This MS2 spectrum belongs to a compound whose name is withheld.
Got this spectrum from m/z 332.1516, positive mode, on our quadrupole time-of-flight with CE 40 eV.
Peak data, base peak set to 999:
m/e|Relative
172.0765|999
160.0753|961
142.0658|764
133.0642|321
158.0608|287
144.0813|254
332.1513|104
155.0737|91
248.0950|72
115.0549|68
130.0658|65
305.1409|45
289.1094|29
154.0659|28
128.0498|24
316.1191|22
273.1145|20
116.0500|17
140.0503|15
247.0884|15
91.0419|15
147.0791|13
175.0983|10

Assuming [M+H]+, subtracting the adduct gives 332.1516 - 1.0073 = 331.1443 Da for the neutral.
Mass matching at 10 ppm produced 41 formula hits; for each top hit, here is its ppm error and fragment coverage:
C16H18FN5O2 -0.4 ppm, 99%
C19H17N5O +3.1 ppm, 100%
C9H23FN5O5P +6.8 ppm, 96%
Fragment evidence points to C19H17N5O; deviation +3.1 ppm, 14 rings plus double bonds.
Identify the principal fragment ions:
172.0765 C11H10NO+, loss of C8H8N4
160.0753 C10H10NO+, loss of C9H8N4
158.0608 C10H8NO+, loss of C9H10N4
155.0737 C11H9N+, loss of C8H9N4O
144.0813 C10H10N+, loss of C9H8N4O
142.0658 C10H8N+, loss of C9H10N4O
130.0658 C9H8N+, loss of C10H10N4O
Substructure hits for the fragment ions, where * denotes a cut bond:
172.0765 *Cc1cc2ccccc2nc1OC
160.0753 *c1cc2ccccc2nc1OC
158.0608 *c1cc2ccccc2nc1OC
144.0813 *Cc1cc2ccccc2nc1*
Answer: C19H17N5O, O(C)c1nc2ccccc2cc1CNc1cccc(-n2cnnc2)c1
